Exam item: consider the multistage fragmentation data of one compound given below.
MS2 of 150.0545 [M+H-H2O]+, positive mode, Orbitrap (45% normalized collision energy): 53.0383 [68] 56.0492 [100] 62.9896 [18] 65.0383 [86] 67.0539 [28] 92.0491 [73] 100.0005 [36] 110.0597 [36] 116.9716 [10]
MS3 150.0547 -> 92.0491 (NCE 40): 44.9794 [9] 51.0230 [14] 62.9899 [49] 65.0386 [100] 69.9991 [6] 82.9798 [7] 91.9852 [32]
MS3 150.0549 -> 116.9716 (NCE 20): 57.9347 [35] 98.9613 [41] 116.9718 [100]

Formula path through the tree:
C8H8NO2+ -(C2H2O2)-> C6H6N+
1. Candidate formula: C8H9NO3
2. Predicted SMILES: Cc1ccc(C(=O)O)c(=O)n1C
